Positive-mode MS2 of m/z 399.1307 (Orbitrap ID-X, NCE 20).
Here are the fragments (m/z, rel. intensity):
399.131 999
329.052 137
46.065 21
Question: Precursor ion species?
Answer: [M+H]+
Question: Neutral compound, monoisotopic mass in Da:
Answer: 398.1235
Question: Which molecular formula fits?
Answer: C20H22N4OS2
Question: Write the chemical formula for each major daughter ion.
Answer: 329.052 C15H13N4OS2+
Question: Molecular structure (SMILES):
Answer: CCCCCSc1nnc2n(-c3ccccc3)c(=O)c3c(C)c(C)sc3n12
